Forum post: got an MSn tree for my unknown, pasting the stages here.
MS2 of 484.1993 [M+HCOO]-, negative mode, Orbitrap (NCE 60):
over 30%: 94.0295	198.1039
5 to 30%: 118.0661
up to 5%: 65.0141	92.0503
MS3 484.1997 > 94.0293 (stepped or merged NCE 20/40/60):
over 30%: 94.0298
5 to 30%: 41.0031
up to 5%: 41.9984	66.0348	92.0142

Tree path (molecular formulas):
C27H26N5O4- -(C22H22N4O3)-> C5H4NO-
formula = C26H25N5O2
name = 3-(3-cyclopropyl-1-phenyl-1H-pyrazol-5-yl)-1-[2-(2-oxo-1,2-dihydropyridin-1-yl)-1-phenylethyl]urea
smiles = c1ccc(=O)n(CC(NC(=O)Nc2cc(C3CC3)nn2-c2ccccc2)c2ccccc2)c1
